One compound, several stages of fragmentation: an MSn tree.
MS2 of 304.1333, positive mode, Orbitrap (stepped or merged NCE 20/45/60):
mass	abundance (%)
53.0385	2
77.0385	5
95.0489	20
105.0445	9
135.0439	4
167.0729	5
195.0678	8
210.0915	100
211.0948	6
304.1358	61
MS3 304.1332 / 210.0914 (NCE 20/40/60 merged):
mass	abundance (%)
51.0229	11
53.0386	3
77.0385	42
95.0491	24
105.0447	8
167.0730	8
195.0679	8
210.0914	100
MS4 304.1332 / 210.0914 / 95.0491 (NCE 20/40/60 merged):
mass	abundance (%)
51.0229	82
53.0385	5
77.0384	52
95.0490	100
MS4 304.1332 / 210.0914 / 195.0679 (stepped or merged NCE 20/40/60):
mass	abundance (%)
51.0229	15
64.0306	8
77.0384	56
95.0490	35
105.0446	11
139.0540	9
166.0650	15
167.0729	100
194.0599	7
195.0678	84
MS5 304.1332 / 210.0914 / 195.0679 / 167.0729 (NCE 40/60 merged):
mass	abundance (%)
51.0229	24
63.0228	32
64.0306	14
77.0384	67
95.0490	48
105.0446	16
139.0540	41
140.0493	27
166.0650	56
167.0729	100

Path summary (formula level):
C20H18NO2+, minus C6H6O gives C14H12NO+, minus C8H5N gives C6H7O+
C20H18NO2+, minus C6H6O gives C14H12NO+, minus CH3 gives C13H9NO+, minus CO gives C12H9N+
Question: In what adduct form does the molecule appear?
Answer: [M+H]+
Question: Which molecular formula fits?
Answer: C20H17NO2
Question: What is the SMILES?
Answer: c1ccc(N=C(Oc2ccccc2)c2ccc(OC)cc2)cc1
Question: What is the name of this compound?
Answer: phenyl 4-methoxy-N-phenylbenzenecarboximidoate
